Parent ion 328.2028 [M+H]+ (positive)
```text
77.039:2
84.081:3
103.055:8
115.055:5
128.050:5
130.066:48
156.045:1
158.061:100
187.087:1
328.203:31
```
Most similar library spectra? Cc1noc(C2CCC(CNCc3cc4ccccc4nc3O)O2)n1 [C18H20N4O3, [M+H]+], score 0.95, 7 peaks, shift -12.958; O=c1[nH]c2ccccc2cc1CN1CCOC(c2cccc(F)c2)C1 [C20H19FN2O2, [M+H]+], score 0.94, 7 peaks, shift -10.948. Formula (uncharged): C19H25N3O2. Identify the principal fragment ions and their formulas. 158.061 C10H8NO+; 130.066 C9H8N+; 128.050 C9H6N+; 84.081 C5H10N+. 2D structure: CC(C)C(=O)N1CCC(NCc2cc3ccccc3nc2O)CC1. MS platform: Bruker timsTOF Pro 2. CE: stepped 20/40/60 eV. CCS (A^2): 181.6.
